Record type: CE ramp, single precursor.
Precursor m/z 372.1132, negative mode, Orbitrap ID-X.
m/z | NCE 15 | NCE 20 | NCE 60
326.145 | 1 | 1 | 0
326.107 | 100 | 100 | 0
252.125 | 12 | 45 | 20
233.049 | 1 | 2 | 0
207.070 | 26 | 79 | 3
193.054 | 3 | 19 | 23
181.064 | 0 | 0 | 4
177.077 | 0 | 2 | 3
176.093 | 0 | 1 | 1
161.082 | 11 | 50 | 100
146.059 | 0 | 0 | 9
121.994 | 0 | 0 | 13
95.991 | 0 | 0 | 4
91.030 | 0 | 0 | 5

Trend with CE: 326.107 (C16H16N5OS-) dominant early, 161.082 (C8H9N4-) dominant late.
How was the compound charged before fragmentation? [M+HCOO]-
Product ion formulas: 326.107 C16H16N5OS-; 207.070 C9H11N4S-; 193.054 C8H9N4S-; 161.082 C8H9N4-
Assigned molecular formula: C16H17N5OS
SMILES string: c1ccccc1NC(=O)CSc1ccc2nnc(C(C)C)n2n1
